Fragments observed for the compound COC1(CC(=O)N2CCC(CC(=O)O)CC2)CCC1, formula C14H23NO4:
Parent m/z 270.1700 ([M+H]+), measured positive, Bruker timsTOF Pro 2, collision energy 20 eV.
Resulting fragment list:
> 30 %: m/z 170.0821 238.1442
5–30 %: m/z 152.0716 270.1706
≤ 5 %: m/z 82.0659 124.0766 126.0925 128.0717
